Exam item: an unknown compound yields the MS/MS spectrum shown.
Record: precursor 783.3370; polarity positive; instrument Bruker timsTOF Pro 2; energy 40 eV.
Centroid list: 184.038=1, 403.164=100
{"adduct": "[2M+Na]+", "formula": "C22H24N2O4", "groups": "ester, amide, benzene ring, pyridine, piperidine", "smiles": "O=C(OCc1cccc(C(=O)N2CCCCC2)c1)c1cc2c([nH]c1=O)CCC2"}
